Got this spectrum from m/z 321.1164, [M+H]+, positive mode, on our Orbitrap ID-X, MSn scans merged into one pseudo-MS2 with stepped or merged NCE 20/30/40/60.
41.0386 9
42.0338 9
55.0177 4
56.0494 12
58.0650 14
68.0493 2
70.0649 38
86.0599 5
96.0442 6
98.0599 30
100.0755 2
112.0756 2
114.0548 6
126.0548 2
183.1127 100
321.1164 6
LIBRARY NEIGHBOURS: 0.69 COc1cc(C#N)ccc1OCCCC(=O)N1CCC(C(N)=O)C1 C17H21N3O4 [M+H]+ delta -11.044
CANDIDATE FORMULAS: C10H20N6O2S2 (+0.6 ppm), C12H15F3N4O3 (-1.6 ppm), C15H22F2OS2 (+3.5 ppm); 27 CHNOPSFCl formulas within 5 ppm
FORMULA: C12H15F3N4O3
PRECURSOR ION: C12H16F3N4O3+
FRAGMENTS: 183.1127 C9H15N2O2+; 98.0599 C5H8NO+; 70.0649 C4H8N+; 58.0650 C3H8N+; 56.0494 C3H6N+
